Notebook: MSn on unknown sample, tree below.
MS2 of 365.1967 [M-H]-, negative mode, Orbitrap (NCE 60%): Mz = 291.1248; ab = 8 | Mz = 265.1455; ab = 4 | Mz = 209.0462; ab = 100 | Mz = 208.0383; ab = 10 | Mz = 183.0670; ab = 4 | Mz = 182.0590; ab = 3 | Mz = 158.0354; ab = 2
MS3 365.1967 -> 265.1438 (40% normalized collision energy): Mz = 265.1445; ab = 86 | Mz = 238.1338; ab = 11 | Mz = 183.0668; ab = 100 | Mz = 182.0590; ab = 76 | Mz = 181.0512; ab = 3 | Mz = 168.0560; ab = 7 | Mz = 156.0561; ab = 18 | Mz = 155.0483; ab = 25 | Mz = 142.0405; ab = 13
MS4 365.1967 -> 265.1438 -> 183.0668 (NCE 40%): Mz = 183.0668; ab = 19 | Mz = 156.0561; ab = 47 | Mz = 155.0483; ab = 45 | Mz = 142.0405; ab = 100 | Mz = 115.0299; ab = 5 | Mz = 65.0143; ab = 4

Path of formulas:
C21H25N4O2- -(C5H8O2)-> C16H17N4- -(C6H10)-> C10H7N4-
{"formula": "C21H26N4O2", "class": "Benzodiazines", "smiles": "CCC(C)OC(=O)c1c(N)n(C2CCCCC2)c2nc3ccccc3nc12"}
